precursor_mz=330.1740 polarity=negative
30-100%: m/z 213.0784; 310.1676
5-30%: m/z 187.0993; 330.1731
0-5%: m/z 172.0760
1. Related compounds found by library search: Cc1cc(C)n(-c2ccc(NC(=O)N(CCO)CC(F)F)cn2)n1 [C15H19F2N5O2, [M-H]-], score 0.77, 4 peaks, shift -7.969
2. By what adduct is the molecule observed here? [M-H]-
3. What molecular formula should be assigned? C17H22FN5O
4. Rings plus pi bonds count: 9
5. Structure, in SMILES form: Cc1cc(C)n(-c2ccc(NC(=O)N3CCCC(C)(F)C3)cn2)n1
6. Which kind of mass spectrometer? Bruker timsTOF Pro 2
7. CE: 20/40/60 eV combined
8. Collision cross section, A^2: 200.2
